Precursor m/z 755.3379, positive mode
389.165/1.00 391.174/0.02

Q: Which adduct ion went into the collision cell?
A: [2M+Na]+
Q: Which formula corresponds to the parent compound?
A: C19H24F2N2O3
Q: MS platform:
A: Bruker timsTOF Pro 2
Q: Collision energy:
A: 40 eV
Q: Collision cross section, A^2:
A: 262.0
